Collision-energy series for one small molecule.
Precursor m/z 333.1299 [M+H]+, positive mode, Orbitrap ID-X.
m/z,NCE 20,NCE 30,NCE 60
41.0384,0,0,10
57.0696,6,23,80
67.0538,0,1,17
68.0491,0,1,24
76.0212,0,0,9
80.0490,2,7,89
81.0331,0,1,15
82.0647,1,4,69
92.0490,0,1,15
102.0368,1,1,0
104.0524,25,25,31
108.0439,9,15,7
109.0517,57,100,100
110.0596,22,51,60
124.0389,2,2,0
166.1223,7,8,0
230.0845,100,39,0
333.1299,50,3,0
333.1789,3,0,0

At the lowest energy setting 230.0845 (C10H16NO3S+) is the base peak; at the highest, 109.0517 (C6H7NO+) is.
Key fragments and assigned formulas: 230.0845 C10H16NO3S+, 110.0596 C6H8NO+, 109.0517 C6H7NO+, 108.0439 C6H6NO+, 104.0524 C4H10NS+, 92.0490 C6H6N+, 82.0647 C5H8N+, 81.0331 C5H5O+. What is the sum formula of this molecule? C14H24N2O3S2. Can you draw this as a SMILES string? CC(C)CS(=O)(=O)NCC(c1ccoc1)N1CCSCC1.
